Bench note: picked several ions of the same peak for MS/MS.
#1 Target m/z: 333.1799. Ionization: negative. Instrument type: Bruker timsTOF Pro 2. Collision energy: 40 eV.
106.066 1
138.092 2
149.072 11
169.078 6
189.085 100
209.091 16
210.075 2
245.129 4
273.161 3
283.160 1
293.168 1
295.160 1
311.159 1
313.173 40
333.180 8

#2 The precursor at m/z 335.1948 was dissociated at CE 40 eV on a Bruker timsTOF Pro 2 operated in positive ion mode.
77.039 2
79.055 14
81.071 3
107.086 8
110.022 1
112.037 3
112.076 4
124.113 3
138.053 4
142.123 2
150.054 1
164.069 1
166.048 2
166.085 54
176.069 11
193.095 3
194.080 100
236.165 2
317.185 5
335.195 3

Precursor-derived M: 334.1872 from 333.1799 as [M-H]-, 334.1875 from 335.1948 as [M+H]+.
1. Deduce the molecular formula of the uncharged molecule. C16H25F3N2O2
2. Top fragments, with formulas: from the [M-H]- precursor, 313.173 C16H23F2N2O2-, 273.161 C16H21N2O2-, 209.091 C8H12F3N2O-, 189.085 C8H11F2N2O-, 169.078 C8H10FN2O-
3. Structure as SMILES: C1CC2CC1C(NC(=O)C1CCN(CC(F)(F)F)CC1)C2CO
